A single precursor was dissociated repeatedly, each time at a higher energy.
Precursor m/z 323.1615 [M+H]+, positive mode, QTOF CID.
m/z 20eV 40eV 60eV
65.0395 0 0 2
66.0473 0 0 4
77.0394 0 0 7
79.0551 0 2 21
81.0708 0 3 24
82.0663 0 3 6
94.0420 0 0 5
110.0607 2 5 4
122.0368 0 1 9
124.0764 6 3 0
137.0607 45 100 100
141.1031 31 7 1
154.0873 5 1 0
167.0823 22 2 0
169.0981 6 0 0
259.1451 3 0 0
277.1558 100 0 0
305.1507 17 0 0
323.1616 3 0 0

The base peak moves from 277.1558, C15H21N2O3+, at the lowest energy to 137.0607, C8H9O2+, at the highest.
FRAGMENTS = 305.1507 C16H21N2O4+; 277.1558 C15H21N2O3+; 167.0823 C8H11N2O2+; 141.1031 C7H13N2O+; 137.0607 C8H9O2+; 81.0708 C6H9+; 79.0551 C6H7+
FORMULA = C16H22N2O5
SMILES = CCc1oc(C(=O)N2CC(C(=O)NC)CCC2C(=O)O)cc1C
